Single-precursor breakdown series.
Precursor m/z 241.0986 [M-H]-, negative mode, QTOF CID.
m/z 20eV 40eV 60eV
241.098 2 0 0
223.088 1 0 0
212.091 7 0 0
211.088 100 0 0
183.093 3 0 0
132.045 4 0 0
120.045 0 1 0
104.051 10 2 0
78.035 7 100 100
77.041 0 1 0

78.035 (C5H4N-) becomes the base peak at high energy, while 211.088 (C13H11N2O-) holds that role at low energy.
fragments: 211.088 C13H11N2O-; 104.051 C7H6N-; 78.035 C5H4N-
formula: C14H14N2O2
smiles: O=C(NC(CO)c1ccccc1)c1ccncc1
